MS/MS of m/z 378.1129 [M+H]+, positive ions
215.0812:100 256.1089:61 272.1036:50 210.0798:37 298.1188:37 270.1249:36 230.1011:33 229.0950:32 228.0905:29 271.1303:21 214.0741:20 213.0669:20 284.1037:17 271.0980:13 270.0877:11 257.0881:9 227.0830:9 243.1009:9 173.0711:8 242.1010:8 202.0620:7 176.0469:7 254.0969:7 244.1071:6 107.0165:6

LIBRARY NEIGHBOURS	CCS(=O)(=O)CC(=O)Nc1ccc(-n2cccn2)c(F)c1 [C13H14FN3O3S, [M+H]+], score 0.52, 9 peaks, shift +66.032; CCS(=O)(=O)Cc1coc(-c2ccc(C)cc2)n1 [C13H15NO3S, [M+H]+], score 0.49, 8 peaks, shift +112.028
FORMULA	C17H19N3O5S
FRAGMENTS	298.1188 C16H16N3O3+; 284.1037 C15H14N3O3+; 272.1036 C14H14N3O3+; 270.1249 C15H16N3O2+; 256.1089 C14H14N3O2+; 229.0950 C13H13N2O2+; 215.0812 C12H11N2O2+; 213.0669 C12H9N2O2+
GROUPS	amide; sulfone; pyridine; furan
SMILES	Cc1cc(-c2cc(C(=O)NCCS(C)(=O)=O)c3c(C)noc3n2)c(C)o1
INSTRUMENT	Bruker timsTOF Pro 2
COLLISION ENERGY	40 eV
CCS	185.4
